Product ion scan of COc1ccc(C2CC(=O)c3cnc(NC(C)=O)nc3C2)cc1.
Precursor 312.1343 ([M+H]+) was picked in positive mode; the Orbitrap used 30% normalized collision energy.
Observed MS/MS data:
large [above 30% of base peak]: 270.123
medium [5-30%]: 136.050, 312.134, 119.049
small [below 5%]: 178.061
